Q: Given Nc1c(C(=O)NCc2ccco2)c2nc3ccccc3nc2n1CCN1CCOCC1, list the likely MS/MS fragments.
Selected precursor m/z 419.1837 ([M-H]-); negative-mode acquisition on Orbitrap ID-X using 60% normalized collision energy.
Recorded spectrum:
168.0559	9	C10H6N3-
182.0589	8
183.0668	53	C10H7N4-
196.0746	30
209.0461	15	C11H5N4O-
209.0824	34	C12H9N4-
296.1509	100	C16H18N5O-
306.0990	5	C16H12N5O2-
